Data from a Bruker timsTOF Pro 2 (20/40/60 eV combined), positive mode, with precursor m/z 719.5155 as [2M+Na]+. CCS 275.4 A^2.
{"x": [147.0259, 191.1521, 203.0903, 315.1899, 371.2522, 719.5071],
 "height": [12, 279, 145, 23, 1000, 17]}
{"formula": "C18H32N6O", "fragments": "371.2522 C18H32N6NaO+, 203.0903 C8H12N4NaO+, 191.1521 C10H20N2Na+", "smiles": "CC(C)(C)n1ncnc1CNC(=O)N1CCCN(C2CCCC2)CC1"}
